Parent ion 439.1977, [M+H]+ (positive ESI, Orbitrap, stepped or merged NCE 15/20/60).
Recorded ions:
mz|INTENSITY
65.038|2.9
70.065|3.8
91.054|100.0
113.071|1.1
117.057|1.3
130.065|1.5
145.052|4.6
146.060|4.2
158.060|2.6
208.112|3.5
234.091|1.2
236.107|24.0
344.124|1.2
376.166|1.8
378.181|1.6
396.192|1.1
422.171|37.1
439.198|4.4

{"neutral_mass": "438.1903", "precursor_ion": "C23H27N4O5+", "fragments": "422.171 C23H24N3O5+; 236.107 C16H14NO+; 208.112 C15H14N+; 146.060 C9H8NO+; 145.052 C9H7NO+; 91.054 C7H7+; 70.065 C4H8N+", "neutral_losses": "H3N (ammonia) to 422.171", "diagnostic_ions": "91.054 = benzyl/tropylium", "formula": "C23H26N4O5", "rdbe": "13", "groups": "carboxylic acid; amide; urea; benzene ring; indole", "smiles": "NC(=O)NCCCC(NC(=O)Cn1ccc2cc(OCc3ccccc3)ccc21)C(=O)O", "name": "EiM08-11065"}
